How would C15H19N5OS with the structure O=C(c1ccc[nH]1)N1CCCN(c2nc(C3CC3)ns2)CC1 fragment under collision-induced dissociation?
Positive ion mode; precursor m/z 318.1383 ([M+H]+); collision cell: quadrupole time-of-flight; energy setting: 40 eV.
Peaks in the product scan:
94.030 | 16
113.018 | 6
127.034 | 10
141.049 | 12
168.060 | 12
182.076 | 16
225.118 | 100
